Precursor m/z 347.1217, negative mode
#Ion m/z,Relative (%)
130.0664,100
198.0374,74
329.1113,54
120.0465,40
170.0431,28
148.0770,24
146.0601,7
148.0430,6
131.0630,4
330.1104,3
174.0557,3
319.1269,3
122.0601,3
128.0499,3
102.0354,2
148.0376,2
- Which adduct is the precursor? [M-H]-
- Top-ranked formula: C18H18F2N2O3
- Formula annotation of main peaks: 329.1113 C18H15F2N2O2-; 198.0374 C9H6F2NO2-; 170.0431 C8H6F2NO-; 148.0770 C9H10NO-; 130.0664 C9H8N-
- Losses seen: H2O (water) to 329.1113
- Functional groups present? alcohol, urea, benzene ring
- Structure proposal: c1c(CNC(=O)NC2c3ccccc3CC2O)cccc1OC(F)F
- Instrument: Bruker timsTOF Pro 2
- Collision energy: stepped 20/40/60 eV
- Collision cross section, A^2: 178.0
